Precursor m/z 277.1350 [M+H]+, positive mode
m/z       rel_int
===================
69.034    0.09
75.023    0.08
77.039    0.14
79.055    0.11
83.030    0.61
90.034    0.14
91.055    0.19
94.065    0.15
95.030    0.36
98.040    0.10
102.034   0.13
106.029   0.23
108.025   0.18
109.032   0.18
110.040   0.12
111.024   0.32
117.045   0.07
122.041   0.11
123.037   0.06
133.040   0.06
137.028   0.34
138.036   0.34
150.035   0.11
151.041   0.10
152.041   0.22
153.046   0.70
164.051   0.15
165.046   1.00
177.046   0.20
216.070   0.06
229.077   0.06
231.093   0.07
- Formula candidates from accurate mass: C16H21O2P (-0.7 ppm), C15H17FN2O2 (+1.1 ppm), C17H21ClO (-1.3 ppm), C10H20F4N2S (-2.2 ppm), C14H22ClFO2 (-5.5 ppm); 18 CHNOPSFCl formulas within 10 ppm
- From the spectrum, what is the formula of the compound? C15H17FN2O2
- Which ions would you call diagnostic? 77.039 = phenyl
- Hydrogen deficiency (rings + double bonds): 8
- Assigned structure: CC1(C)CN(c2nc3c(F)cccc3o2)C2COCC21
- Which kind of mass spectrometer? Bruker timsTOF Pro 2
- Collision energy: 60 eV
- CCS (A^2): 163.1
